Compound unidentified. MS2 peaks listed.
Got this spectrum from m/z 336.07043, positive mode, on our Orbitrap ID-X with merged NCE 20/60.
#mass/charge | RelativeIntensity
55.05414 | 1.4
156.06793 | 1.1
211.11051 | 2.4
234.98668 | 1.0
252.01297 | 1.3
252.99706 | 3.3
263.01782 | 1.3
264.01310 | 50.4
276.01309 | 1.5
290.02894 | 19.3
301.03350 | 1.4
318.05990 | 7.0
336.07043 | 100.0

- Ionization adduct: [M+H]+
- Identify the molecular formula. C15H18BrN3O
- Which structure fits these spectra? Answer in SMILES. Cc1nc2nc(N3CCC(O)CC3)ccc2c(C)c1Br
